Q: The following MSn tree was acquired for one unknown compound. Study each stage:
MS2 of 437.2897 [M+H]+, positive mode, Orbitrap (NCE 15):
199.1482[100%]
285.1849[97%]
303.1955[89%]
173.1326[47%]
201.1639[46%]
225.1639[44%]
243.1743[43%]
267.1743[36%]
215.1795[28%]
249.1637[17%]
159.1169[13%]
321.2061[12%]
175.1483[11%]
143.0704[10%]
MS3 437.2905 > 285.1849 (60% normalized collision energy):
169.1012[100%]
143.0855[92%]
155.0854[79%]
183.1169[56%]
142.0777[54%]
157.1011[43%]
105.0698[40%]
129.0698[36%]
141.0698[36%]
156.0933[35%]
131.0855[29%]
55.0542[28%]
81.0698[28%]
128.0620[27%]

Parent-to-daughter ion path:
C25H41O6+ -(C6H16O4)-> C19H25O2+
1. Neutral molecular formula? C25H40O6
2. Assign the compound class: Organic acids and derivatives > Hydroxy acids and derivatives > Medium-chain hydroxy acids and derivatives
3. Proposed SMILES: CCC(C)(C)C(=O)OC1CC(C)C=C2C=CC(C)C(CCC(O)CC(O)CC(=O)O)C21
4. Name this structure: Simvastatin acid
